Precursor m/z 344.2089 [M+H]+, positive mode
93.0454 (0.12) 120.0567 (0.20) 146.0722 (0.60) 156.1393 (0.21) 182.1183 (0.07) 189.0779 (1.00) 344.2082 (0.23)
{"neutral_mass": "343.2008", "formula": "C18H25N5O2", "groups": "urea, pyridine, pyrrolidine", "smiles": "CC(NC(=O)N1CCC(C2CCOCC2)C1)c1nnc2ccccn12", "instrument": "Bruker timsTOF Pro 2", "collision_energy": "20/40/60 eV combined", "ccs": "186.7"}
